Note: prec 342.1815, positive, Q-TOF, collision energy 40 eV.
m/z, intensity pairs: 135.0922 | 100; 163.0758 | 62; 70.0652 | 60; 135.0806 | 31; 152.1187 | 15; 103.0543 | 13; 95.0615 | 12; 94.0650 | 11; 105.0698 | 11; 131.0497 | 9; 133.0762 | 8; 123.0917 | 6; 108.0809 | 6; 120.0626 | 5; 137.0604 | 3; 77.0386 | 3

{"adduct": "[M+H]+", "formula": "C19H23N3O3", "smiles": "COc1cccc2c1OCC(C(=O)N1CCCC1c1cnn(C)c1)C2"}
